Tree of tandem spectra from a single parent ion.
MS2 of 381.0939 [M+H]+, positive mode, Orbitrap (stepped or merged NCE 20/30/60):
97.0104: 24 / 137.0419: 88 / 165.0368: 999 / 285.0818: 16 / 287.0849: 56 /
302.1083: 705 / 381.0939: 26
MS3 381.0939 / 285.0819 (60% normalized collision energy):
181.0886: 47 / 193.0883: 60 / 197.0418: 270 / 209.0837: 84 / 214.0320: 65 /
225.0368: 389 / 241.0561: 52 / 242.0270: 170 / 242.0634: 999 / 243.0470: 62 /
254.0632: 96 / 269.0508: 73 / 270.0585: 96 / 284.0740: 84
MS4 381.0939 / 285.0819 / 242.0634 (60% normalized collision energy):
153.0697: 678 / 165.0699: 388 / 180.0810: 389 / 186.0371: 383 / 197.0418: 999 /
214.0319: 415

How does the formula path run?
C17H21N2O4S2+, minus CH6NO2S gives C16H15NO2S+, minus C2H3O gives C14H12NOS+
Which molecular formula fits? C17H20N2O4S2
Compound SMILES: c1(C(=O)Nc2ccc(OC)c(NS(C)(=O)=O)c2)csc2c1CCCC2
